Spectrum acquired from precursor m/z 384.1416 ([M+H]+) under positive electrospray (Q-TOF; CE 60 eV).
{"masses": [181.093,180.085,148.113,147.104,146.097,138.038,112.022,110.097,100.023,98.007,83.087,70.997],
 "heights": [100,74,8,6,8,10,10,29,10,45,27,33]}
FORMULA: C17H25N3O3S2
SMILES: CC(C)(C)c1nc(CS(=O)(=O)Cc2csc(C3CCCCC3)n2)no1
